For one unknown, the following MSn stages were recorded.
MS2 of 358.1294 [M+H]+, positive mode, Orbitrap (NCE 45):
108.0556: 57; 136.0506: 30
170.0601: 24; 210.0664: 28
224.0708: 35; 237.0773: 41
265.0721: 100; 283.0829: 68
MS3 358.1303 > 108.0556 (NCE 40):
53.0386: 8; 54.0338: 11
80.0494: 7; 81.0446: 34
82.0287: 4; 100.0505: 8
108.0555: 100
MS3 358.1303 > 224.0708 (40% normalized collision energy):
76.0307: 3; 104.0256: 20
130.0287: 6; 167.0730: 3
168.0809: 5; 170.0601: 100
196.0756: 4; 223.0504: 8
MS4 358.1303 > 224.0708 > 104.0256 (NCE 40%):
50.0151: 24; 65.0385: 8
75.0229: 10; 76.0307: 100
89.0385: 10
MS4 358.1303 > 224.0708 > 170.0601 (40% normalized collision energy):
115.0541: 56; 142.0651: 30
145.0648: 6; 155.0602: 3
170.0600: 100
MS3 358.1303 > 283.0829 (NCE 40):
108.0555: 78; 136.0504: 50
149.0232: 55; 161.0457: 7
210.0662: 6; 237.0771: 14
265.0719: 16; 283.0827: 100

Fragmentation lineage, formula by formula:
C20H16N5O2+ -(C6H6N4)-> C14H10NO2+ -(C7H6NO)-> C7H4O+
C20H16N5O2+ -(C6H6N4)-> C14H10NO2+ -(C3H2O)-> C11H8NO+
1. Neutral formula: C20H15N5O2
2. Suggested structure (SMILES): O=C(Nc1ccccc1)c1cccc(C(=O)Nc2ccc3nncn3c2)c1
